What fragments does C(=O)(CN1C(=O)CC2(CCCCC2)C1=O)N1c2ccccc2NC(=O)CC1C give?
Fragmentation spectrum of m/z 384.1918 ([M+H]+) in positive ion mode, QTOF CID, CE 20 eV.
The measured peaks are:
major [above 30% of base peak]: m/z 180.102	298.156	384.192
moderate [5-30%]: m/z 177.102	208.097	316.166	342.180	366.179
Collision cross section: 201.8
